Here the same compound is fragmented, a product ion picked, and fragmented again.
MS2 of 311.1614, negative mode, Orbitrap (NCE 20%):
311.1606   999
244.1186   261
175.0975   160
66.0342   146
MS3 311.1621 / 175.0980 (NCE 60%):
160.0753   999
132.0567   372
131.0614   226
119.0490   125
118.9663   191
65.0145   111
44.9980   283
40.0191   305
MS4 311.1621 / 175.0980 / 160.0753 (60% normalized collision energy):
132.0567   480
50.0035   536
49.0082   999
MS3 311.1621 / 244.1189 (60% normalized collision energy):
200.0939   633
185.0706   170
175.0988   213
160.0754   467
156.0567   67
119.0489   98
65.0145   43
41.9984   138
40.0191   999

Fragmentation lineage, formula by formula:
C16H19N6O-, minus C7H8N2O gives C9H11N4-, minus CH3 gives C8H8N4-
C16H19N6O-, minus C4H5N gives C12H14N5O-
adduct	[M-H]-
formula	C16H20N6O
smiles	Cc1nn(C)c(C)c1-c1cc(C(=O)NCCn2cccc2)[nH]n1
